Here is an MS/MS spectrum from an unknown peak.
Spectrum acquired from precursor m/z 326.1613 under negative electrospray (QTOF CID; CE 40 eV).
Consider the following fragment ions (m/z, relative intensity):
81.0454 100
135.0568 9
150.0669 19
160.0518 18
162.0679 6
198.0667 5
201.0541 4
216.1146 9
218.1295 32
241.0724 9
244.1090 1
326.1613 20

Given [M-H]-, one obtains M = 326.1613 + 1.0073 = 327.1686 Da.
Formula: C17H21N5O2, -2.9 ppm, RDBE 10 (one of 28 candidates at 10 ppm).
Which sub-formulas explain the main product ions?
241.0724 C12H9N4O2-, loss of piperidine (C5H11N)
218.1295 C12H16N3O-, loss of C5H4N2O
216.1146 C12H14N3O-, loss of C5H6N2O
160.0518 C8H6N3O-, loss of C9H14N2O
150.0669 C7H8N3O-, loss of C10H12N2O
135.0568 C7H7N2O-, loss of C10H13N3O
81.0454 C4H5N2-, loss of C13H15N3O2
Bond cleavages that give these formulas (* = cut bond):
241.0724 *c1ccc(C(N)=O)cc1NC(=O)c1c[nH]c(C)n1
218.1295 *Nc1cc(C(N)=O)ccc1N1CCCCC1
216.1146 *Nc1cc(C(N)=O)ccc1N1CCCCC1
135.0568 *Nc1cc(C(N)=O)ccc1*
Identified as Cc1nc(C(=O)Nc2cc(C(N)=O)ccc2N2CCCCC2)c[nH]1 (molecular formula C17H21N5O2).
